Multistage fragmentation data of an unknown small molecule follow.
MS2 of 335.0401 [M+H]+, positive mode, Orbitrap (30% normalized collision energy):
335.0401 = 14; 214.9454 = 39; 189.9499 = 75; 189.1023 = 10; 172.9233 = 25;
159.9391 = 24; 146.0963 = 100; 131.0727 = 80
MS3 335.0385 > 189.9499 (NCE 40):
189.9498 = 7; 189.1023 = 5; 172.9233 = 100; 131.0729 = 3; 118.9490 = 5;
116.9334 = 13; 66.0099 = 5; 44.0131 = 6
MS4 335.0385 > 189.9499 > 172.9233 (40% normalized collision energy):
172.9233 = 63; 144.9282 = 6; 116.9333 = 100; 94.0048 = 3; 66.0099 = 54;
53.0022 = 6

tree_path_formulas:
C15H16BrN2O2+ -(C10H11N)-> C5H5BrNO2+ -(H3N)-> C5H2BrO2+
1. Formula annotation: C15H15BrN2O2
2. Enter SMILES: c1(C)cc(C)cc(C)c1C=NNC(=O)c1ccc(Br)o1
